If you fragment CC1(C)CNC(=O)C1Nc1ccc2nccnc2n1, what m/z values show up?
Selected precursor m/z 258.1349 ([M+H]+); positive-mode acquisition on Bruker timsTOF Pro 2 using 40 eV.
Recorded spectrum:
130.041 (29)
146.072 (3)
147.067 (21)
157.052 (3)
159.067 (6)
160.088 (5)
171.067 (4)
184.086 (2)
196.087 (3)
198.090 (2)
201.114 (100)
211.099 (5)
213.114 (14)
241.109 (3)
Collision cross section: 157.8
